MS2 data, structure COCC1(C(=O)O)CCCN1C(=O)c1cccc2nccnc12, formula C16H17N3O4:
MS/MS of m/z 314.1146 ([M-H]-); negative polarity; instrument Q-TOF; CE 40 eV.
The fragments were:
S >30%: 129.0456 [C8H5N2-] / 156.0337 [C9H4N2O-]
M 5-30%: 167.0617 / 169.0405 [C10H5N2O-] / 182.0488 [C11H6N2O-] / 208.0883 [C13H10N3-] / 210.1037 [C13H12N3-] / 218.0728 [C14H8N3-] / 222.0671 [C13H8N3O-] / 223.0750 / 236.0831 [C14H10N3O-] / 238.0984 [C14H12N3O-]
